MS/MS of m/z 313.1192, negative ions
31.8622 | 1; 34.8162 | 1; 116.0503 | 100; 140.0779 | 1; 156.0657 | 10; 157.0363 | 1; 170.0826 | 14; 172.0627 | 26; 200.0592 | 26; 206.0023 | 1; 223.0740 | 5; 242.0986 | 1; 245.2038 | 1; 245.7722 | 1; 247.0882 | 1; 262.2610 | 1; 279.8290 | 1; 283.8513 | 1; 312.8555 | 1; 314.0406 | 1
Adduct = [M-H]-
Neutral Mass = 314.1267
Formula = C17H18N2O4
Smiles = Cc1ccc(-c2cc(C(=O)N3CCCC(C(=O)O)C3)on2)cc1
Instrument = Bruker timsTOF Pro 2
Collision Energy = 40 eV
Ccs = 179.8
